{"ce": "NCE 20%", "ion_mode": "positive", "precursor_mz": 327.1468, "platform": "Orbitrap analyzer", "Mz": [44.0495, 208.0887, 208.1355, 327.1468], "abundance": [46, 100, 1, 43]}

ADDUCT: [M+H]+
FORMULA: C16H23ClN2O3
SMILES: COC(=O)NCCOC(c1cccc(Cl)c1)C1CCCNC1
